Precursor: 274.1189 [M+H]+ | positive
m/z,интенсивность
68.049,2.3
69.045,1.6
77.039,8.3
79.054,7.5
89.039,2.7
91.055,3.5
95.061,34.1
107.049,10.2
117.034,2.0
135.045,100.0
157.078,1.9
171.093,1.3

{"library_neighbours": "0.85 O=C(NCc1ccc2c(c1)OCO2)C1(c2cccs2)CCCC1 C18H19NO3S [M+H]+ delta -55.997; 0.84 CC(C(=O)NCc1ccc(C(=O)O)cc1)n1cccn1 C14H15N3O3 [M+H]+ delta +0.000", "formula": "C14H15N3O3", "diagnostic_ions": "91.055 = benzyl/tropylium; 77.039 = phenyl", "name": "3-{[2-(1H-pyrazol-1-yl)propanamido]methyl}benzoic acid", "smiles": "CC(C(=O)NCc1cccc(C(=O)O)c1)n1cccn1", "instrument": "Bruker timsTOF Pro 2", "collision_energy": "40 eV", "ccs": "160.9"}
